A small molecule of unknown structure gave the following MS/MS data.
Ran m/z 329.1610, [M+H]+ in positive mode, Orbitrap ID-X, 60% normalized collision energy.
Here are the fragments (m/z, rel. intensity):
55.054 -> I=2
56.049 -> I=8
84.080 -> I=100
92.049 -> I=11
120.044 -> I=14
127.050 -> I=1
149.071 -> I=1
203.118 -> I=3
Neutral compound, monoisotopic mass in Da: 328.1535. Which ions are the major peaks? 120.044 C7H6NO+, 92.049 C6H6N+, 84.080 C5H10N+, 56.049 C3H6N+. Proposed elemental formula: C17H20N4O3. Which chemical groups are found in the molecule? amide, methoxy, pyridine, piperidine. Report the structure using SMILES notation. COc1nccnc1OC1CCCN(C(=O)Cc2cccnc2)C1.
